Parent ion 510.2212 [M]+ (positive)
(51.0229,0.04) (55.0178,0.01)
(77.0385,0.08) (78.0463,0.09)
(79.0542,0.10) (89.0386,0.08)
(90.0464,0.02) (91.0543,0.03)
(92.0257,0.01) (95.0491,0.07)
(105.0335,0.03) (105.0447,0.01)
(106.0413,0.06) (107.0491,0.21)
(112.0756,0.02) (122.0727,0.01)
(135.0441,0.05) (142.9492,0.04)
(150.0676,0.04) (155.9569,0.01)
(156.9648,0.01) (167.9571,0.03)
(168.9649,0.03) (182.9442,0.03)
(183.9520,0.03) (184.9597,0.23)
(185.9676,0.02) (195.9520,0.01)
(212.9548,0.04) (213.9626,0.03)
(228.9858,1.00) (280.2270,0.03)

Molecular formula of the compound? C26H41BrNO4+
Precursor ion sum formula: C26H41BrNO4+
Assign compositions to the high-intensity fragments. 228.9858 C9H10BrO2+, 184.9597 C7H6BrO+, 107.0491 C7H7O+, 79.0542 C6H7+, 78.0463 C6H6+
Identify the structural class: Prenol lipids / Monoterpenoids
Moieties: methoxy, quaternary ammonium, benzene ring, morpholine, aryl bromide
Structure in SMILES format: COc1cc(Br)c(C[N+]2(CCOCCC3CCC4CC3C4(C)C)CCOCC2)cc1OC
Known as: Pinaverium
Instrument: Orbitrap ID-X, MSn scans merged into one pseudo-MS2
Which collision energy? merged NCE 20/30/40/60
